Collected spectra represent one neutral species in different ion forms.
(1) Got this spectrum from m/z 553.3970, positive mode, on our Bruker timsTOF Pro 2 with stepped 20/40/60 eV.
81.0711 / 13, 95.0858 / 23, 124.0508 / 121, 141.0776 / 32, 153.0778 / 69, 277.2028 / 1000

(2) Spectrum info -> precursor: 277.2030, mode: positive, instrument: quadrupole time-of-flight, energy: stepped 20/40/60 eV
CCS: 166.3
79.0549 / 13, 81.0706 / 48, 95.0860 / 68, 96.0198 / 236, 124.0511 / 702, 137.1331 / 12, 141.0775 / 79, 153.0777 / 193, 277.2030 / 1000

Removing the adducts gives 276.1949 from 553.3970 as [2M+H]+, 276.1957 from 277.2030 as [M+H]+.
Q: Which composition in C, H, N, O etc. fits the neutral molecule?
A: C15H24N4O
Q: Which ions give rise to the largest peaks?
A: from the [M+H]+ precursor, 153.0777 C6H9N4O+, 141.0775 C5H9N4O+, 124.0511 C5H6N3O+, 96.0198 C3H2N3O+, 95.0860 C7H11+
Q: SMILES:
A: CCn1ncc(C(=O)N2CCCC2C2CCCCC2)n1
Q: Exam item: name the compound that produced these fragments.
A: 4-(2-cyclohexylpyrrolidine-1-carbonyl)-2-ethyl-2H-1,2,3-triazole
